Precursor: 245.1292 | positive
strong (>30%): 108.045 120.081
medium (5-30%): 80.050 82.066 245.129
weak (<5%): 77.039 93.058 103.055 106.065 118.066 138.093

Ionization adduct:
[M+H]+
Neutral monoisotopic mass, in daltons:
244.1212
Deduce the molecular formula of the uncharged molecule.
C14H16N2O2
Notable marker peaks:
77.039 = phenyl
Hydrogen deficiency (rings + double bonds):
8
Substance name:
N-[4-(2-hydroxyethyl)phenyl]-2-methyl-1H-pyrrole-3-carboxamide
Proposed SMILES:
c1(NC(=O)c2cc[nH]c2C)ccc(CCO)cc1
Instrument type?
Bruker timsTOF Pro 2
Collision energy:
20/40/60 eV combined
